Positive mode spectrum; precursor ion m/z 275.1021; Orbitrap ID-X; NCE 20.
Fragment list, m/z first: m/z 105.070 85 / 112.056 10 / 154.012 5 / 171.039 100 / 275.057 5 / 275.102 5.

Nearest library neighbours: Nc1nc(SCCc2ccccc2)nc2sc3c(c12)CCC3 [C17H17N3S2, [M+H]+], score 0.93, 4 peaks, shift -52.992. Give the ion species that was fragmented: [M+H]+. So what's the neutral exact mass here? 274.0940. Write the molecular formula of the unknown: C15H15FN2S. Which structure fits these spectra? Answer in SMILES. Fc1ccc(NC(=S)NC(C)c2ccccc2)cc1.
